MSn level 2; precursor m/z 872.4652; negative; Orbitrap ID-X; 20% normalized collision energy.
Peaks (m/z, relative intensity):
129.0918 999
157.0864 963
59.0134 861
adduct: [M+HCOO]-
formula: C42H69NO15
name: josamycin
smiles: COC1C(OC(C)=O)CC(=O)OC(C)CC=CC=CC(O)C(C)CC(CC=O)C1OC1OC(C)C(OC2CC(C)(O)C(OC(=O)CC(C)C)C(C)O2)C(N(C)C)C1O
